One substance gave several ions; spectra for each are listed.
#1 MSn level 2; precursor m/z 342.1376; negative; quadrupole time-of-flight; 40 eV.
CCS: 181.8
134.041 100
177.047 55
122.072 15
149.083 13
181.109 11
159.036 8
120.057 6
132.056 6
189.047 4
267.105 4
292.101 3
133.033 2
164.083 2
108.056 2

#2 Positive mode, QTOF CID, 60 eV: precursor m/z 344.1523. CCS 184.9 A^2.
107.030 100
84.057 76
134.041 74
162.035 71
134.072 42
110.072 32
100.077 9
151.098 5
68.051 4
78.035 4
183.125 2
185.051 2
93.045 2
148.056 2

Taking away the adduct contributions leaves 343.1449 from 342.1376 as [M-H]-, 343.1450 from 344.1523 as [M+H]+.
Neutral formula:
C17H18FN5O2
Interpreted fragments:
from the [M-H]- precursor, 181.109 C8H13N4O-; 177.047 C9H6FN2O-; 149.083 C7H9N4-; 134.041 C8H5FN-; 122.072 C6H8N3-
What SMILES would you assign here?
COC1CC(c2nc(C)n[nH]2)N(C(=O)c2cc3cc(F)ccc3[nH]2)C1
